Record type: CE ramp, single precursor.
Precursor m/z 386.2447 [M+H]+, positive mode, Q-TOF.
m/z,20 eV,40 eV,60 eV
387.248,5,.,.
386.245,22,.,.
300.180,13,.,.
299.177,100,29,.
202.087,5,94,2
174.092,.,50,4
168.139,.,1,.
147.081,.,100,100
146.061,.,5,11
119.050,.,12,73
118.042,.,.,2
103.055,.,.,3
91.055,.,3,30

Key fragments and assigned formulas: 299.177 C18H23N2O2+, 202.087 C12H12NO2+, 174.092 C11H12NO+, 146.061 C9H8NO+, 119.050 C8H7O+, 91.055 C7H7+
Empirical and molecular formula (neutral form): C22H31N3O3
What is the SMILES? CCOc1ccc(-c2nc(CN3CCC(CN4CCOCC4)CC3)co2)cc1
